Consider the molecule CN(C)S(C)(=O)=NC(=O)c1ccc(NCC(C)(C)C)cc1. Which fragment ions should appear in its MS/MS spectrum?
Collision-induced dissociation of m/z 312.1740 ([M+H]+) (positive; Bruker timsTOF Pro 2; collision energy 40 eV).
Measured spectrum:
Tall (> 30 %): 120.045
Medium (5–30 %): 92.050	119.061	183.023	190.123	242.097
Short (≤ 5 %): 167.028	197.038
